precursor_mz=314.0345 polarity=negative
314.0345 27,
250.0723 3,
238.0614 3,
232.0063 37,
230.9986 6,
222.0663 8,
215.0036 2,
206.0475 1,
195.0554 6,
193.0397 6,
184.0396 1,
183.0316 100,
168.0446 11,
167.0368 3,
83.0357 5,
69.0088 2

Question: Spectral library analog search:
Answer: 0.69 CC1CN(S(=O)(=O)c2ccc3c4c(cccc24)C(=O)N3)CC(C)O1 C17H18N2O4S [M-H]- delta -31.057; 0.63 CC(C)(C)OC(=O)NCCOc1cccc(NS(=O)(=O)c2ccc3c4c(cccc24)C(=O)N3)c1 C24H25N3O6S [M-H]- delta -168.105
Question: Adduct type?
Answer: [M-H]-
Question: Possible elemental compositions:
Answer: C8H15ClF4NO3P (+1.1 ppm), C12H11ClFN3O4 (-1.4 ppm), C10H15F2NO4S2 (+2.3 ppm), C13H9N5O3S (-2.6 ppm); 32 CHNOPSFCl formulas within 5 ppm
Question: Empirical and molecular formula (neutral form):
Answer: C13H9N5O3S
Question: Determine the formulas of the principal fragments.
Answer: 232.0063 C11H6NO3S-, 168.0446 C11H6NO-, 83.0357 C2H3N4-
Question: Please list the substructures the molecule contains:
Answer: lactam, sulfonamide, benzene ring
Question: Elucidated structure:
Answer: O=C1Nc2ccc(S(=O)(=O)Nc3ncn[nH]3)c3cccc1c23
Question: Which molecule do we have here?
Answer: 2-oxo-N-(1H-1,2,4-triazol-5-yl)-1,2-dihydrobenzo[cd]indole-6-sulfonamide
Question: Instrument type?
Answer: Orbitrap ID-X
Question: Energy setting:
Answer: 30% (normalized)
